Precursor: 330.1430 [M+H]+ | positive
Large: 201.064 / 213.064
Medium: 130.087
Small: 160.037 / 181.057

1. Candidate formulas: C11H24ClN3O6 (+1.1 ppm), C15H18F3N3O2 (+1.9 ppm), C13H23N5OS2 (+4.0 ppm), C10H25ClN5O3P (-8.0 ppm), C15H24ClN3OS (+8.7 ppm); 48 CHNOPSFCl formulas within 10 ppm
2. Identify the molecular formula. C15H18F3N3O2
3. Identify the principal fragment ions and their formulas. 213.064 C10H8F3N2+; 201.064 C9H8F3N2+; 130.087 C6H12NO2+
4. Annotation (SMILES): FC(F)(F)c1ccc2c(c1)nc(CNCC1(CO)COC1)n2C
5. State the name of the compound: {3-[({[1-methyl-5-(trifluoromethyl)-1H-1,3-benzodiazol-2-yl]methyl}amino)methyl]oxetan-3-yl}methanol
6. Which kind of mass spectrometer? Bruker timsTOF Pro 2
7. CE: 40 eV
8. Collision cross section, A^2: 173.5
